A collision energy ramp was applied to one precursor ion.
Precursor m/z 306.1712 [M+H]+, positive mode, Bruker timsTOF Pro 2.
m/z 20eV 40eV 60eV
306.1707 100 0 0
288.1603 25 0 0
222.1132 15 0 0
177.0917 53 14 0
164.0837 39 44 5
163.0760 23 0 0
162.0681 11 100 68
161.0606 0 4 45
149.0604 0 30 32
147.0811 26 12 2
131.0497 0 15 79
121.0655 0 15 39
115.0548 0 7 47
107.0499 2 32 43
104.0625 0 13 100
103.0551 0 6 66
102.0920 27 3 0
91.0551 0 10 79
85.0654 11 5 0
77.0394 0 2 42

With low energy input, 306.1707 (C17H24NO4+) is the prominent product ion; with high energy input, 104.0625 (C8H8+) is.
Fragments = 288.1603 C17H22NO3+; 222.1132 C12H16NO3+; 177.0917 C11H13O2+; 164.0837 C10H12O2+; 163.0760 C10H11O2+; 162.0681 C10H10O2+; 161.0606 C10H9O2+; 149.0604 C9H9O2+
Formula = C17H23NO4
Smiles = CC=Cc1ccc(OCC(=O)NCC2CCCO2)c(OC)c1
